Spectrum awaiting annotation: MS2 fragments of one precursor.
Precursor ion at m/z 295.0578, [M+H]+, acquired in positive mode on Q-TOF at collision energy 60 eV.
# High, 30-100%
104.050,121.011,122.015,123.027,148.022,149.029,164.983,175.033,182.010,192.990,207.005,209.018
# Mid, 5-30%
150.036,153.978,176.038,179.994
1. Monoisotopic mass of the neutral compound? 294.0497
2. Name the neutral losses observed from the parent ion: C4H8O2 (C4H8O2) to 207.005
3. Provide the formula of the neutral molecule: C13H14N2O2S2
4. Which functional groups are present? ester, methoxy, thioether, thiophene, pyrimidine
5. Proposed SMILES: COC(=O)CCSc1ncnc2sc3c(c12)CCC3
